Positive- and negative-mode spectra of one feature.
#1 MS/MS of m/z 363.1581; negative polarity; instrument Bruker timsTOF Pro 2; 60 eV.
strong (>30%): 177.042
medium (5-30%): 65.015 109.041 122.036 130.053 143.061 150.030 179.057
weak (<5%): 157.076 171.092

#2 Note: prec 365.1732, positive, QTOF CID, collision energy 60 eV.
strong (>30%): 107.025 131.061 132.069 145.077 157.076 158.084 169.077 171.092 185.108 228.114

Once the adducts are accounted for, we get 364.1654 from 363.1581 as [M-H]-; 364.1659 from 365.1732 as [M+H]+.
Question: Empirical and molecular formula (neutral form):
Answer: C19H20N6O2
Question: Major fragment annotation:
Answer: from the [M-H]- precursor, 179.057 C7H7N4O2-; 177.042 C7H5N4O2-; 150.030 C6H4N3O2-; 130.053 C8H6N2-; 122.036 C5H4N3O-
Question: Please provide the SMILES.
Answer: c12ccccc1[nH]c(C1CCCN(c3c(C#N)c(=O)n(C)c(=O)n3C)C1)n2
